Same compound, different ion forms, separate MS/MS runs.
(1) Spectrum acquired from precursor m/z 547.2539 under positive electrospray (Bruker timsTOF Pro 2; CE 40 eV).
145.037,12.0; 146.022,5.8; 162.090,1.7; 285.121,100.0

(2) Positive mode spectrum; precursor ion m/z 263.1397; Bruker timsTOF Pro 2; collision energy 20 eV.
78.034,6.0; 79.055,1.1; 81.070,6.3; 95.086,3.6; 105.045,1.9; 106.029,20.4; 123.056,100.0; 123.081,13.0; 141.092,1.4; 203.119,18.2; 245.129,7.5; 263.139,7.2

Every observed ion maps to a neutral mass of 262.1323 from 547.2539 as [2M+Na]+, 262.1324 from 263.1397 as [M+H]+.
Question: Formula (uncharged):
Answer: C14H18N2O3
Question: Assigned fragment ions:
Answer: from the [2M+Na]+ precursor, 285.121 C14H18N2NaO3+, 146.022 C6H5NNaO2+, 145.037 C6H6N2NaO+
Question: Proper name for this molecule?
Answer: 2-[1-(pyridine-2-amido)cyclohexyl]acetic acid
Question: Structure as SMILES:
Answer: O=C(O)CC1(NC(=O)c2ccccn2)CCCCC1
